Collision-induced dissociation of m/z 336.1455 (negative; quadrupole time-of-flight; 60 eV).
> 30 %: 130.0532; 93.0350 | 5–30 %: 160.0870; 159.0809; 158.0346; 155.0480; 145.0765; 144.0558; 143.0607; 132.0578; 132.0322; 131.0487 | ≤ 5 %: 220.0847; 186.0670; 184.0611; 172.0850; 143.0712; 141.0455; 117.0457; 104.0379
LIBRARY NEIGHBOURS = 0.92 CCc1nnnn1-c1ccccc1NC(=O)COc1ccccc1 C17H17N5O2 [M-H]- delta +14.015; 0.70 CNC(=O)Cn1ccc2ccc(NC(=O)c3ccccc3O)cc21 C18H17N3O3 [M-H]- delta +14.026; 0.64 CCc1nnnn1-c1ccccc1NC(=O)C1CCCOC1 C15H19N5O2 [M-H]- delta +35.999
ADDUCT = [M-H]-
FORMULA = C18H19N5O2
FRAGMENTS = 144.0558 C8H6N3-; 131.0487 C9H7O-; 93.0350 C6H5O-
GROUPS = amide, benzene ring
SMILES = CCc1nnnn1-c1ccccc1NC(=O)C(C)Oc1ccccc1
